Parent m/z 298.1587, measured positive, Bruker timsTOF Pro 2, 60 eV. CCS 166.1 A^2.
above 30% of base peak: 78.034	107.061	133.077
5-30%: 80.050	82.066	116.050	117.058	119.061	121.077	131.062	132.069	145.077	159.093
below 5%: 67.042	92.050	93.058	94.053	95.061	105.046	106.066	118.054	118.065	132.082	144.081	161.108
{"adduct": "[M+H]+", "formula": "C14H23N3O2S", "name": "N-[1-(pyridin-2-yl)piperidin-4-yl]butane-1-sulfonamide", "smiles": "CCCCS(=O)(=O)NC1CCN(c2ccccn2)CC1"}
